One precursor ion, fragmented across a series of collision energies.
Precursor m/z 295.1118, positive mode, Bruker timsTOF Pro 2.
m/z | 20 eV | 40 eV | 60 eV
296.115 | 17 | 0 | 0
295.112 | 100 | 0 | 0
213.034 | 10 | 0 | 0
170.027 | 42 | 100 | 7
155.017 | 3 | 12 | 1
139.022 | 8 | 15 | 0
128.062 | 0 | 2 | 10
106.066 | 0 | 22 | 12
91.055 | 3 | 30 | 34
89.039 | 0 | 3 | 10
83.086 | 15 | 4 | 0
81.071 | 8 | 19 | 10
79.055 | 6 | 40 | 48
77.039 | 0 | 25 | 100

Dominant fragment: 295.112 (C14H19N2O3S+) at low energy, 77.039 (C6H5+) at high energy.
Adduct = [M+H]+
Fragments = 170.027 C7H8NO2S+; 155.017 C7H7O2S+; 139.022 C7H7OS+; 106.066 C7H8N+; 91.055 C7H7+; 83.086 C6H11+; 81.071 C6H9+; 79.055 C6H7+
Formula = C14H18N2O3S
Smiles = C(C(=O)NCc1cccc(S(N)(=O)=O)c1)C1C=CCC1
